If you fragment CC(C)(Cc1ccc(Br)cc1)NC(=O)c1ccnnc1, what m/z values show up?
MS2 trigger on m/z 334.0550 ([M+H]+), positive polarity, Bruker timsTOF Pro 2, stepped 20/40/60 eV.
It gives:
79.0298 6 C4H3N2+
80.0380 3 C4H4N2+
81.0455 30 C4H5N2+
96.0563 3 C4H6N3+
107.0246 11 C5H3N2O+
124.0511 92 C5H6N3O+
165.0901 3 C8H11N3O+
334.0555 100 C15H17BrN3O+
